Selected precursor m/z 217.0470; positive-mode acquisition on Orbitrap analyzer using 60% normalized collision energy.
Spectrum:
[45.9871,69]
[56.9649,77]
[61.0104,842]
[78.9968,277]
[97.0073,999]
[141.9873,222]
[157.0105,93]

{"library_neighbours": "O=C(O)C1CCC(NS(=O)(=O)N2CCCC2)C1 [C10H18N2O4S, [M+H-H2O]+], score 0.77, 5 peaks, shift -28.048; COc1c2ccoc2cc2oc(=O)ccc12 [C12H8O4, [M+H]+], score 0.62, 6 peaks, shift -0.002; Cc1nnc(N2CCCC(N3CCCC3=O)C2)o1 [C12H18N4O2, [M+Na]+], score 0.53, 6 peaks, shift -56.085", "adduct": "[M+Na]+", "formula": "C10H10O4", "class": "Isocoumarans / Isobenzofuranones", "smiles": "COc1ccc2c(c1OC)C(=O)OC2", "name": "Meconin"}
